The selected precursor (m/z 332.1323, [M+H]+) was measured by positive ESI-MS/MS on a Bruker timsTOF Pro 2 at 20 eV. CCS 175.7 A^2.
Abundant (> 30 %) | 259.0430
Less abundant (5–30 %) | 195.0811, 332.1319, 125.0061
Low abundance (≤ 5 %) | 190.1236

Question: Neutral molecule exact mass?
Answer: 331.1242
Question: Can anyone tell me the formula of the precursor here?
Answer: C18H22NO3S+
Question: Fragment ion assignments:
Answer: 259.0430 C14H11O3S+, 190.1236 C12H16NO+, 125.0061 C6H5OS+
Question: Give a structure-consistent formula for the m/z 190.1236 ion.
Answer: C12H16NO+
Question: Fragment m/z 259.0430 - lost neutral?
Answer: C4H11N
Question: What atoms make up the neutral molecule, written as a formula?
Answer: C18H21NO3S
Question: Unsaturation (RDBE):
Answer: 9
Question: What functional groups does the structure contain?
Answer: amide, sulfone, benzene ring
Question: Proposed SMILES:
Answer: c1(C(=O)NCC(C)C)ccccc1CS(=O)(=O)c1ccccc1
